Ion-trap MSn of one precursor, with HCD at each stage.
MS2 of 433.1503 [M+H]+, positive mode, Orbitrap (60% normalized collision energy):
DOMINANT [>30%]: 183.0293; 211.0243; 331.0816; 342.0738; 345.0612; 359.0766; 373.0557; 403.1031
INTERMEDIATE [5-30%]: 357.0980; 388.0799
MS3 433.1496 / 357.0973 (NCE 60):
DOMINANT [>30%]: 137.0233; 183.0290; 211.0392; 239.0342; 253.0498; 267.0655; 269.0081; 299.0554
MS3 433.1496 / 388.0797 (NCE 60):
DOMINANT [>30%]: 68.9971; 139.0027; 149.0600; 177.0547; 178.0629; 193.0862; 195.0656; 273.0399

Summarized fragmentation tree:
C22H25O9+, minus C3H8O2 gives C19H17O7+
C22H25O9+, minus C3H9 gives C19H16O9+
Question: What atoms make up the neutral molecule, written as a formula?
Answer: C22H24O9
Question: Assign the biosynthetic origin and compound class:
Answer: Shikimates and Phenylpropanoids; Flavonoids; Flavonols
Question: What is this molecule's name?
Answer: Hibiscetin heptamethyl ether
Question: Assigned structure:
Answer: COc1cc(-c2oc3c(OC)c(OC)cc(OC)c3c(=O)c2OC)cc(OC)c1OC
